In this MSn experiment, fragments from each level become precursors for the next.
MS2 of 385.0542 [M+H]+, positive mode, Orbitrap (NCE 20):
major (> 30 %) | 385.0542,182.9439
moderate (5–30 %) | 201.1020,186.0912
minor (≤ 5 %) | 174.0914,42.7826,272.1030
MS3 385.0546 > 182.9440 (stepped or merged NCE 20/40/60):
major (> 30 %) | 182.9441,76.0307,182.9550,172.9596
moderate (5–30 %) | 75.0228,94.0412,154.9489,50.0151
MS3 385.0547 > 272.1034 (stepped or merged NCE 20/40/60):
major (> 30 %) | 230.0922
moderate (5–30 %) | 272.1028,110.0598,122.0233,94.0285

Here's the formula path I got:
C19H18BrN2O2+ -(C12H14N2O)-> C7H4BrO+
Proposed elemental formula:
C19H17BrN2O2
Q: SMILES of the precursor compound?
c1cc(Br)cc(C(=O)N2CCC3(C2)C(=O)N(C)c2ccccc23)c1
